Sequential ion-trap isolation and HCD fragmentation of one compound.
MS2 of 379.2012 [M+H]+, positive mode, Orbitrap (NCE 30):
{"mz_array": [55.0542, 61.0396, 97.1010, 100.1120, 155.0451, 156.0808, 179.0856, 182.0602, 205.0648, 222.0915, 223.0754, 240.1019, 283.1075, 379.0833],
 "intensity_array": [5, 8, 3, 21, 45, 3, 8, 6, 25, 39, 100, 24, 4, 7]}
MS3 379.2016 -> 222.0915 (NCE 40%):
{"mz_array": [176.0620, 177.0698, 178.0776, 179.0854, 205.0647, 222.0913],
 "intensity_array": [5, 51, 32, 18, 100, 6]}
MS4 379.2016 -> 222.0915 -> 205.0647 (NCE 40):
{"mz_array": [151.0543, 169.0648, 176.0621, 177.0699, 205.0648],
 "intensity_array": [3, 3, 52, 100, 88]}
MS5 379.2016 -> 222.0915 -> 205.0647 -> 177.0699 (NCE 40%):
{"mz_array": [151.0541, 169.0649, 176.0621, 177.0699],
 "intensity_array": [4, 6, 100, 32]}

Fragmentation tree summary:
C23H27N2O3+ -(C8H15NO2)-> C15H12NO+ -(H3N)-> C15H9O+ -(CO)-> C14H9+
Question: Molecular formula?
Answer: C23H26N2O3
Question: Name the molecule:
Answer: cycloheptyl 6-methyl-4-(1-naphthyl)-2-oxo-1,2,3,4-tetrahydro-5-pyrimidinecarboxylate
Question: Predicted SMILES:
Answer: C1CCCC(OC(=O)C2=C(C)NC(=O)NC2c2cccc3ccccc23)CC1
